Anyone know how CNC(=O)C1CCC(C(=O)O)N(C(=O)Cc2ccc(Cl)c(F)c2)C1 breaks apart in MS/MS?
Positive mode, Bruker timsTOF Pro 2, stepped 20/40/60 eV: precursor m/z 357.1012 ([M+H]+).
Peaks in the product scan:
peak_mz | Int. | Annotation
:-: | :-: | :-:
82.065 | 8 | C5H8N+
110.062 | 33 | 
112.075 | 5 | C6H10NO+
116.990 | 4 | 
124.076 | 9 | C7H10NO+
141.104 | 88 | C7H13N2O+
143.007 | 29 | C7H5ClF+
143.012 | 6 | 
145.009 | 10 | C9H2FO+
158.080 | 10 | C7H12NO3+
187.110 | 30 | 
293.087 | 9 | 
311.096 | 100 | C15H17ClFN2O2+
339.089 | 6 | C16H17ClFN2O3+
Ion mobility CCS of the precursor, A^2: 249.8
